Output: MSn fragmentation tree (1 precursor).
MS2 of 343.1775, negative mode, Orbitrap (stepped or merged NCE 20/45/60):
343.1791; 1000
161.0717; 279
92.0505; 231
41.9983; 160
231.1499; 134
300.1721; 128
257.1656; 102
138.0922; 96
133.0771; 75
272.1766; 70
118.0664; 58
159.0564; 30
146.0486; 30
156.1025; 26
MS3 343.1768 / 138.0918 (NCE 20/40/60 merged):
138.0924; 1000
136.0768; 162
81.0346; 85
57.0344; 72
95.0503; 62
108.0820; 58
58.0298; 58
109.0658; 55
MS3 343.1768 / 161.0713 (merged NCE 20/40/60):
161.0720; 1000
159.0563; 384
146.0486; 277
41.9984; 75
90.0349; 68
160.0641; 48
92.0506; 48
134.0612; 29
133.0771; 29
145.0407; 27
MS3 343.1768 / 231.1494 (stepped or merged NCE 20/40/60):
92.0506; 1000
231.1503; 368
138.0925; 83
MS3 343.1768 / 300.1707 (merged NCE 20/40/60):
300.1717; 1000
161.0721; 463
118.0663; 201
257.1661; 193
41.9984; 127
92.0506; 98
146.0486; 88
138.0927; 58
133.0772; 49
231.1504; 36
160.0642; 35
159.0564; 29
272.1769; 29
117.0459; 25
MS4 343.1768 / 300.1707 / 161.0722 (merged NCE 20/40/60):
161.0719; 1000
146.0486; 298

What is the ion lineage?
C18H23N4O3-, minus C10H11N3O2 gives C8H12NO-
C18H23N4O3-, minus C9H14N2O2 gives C9H9N2O-
C18H23N4O3-, minus C4H4N2O2 gives C14H19N2O-
C18H23N4O3-, minus CHNO gives C17H22N3O2-, minus C8H13NO gives C9H9N2O-
1. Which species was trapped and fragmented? [M-H]-
2. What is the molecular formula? C18H24N4O3
3. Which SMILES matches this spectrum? CC1(c2cccc(NC(=O)CCC3CCNCC3)c2)NC(=O)NC1=O
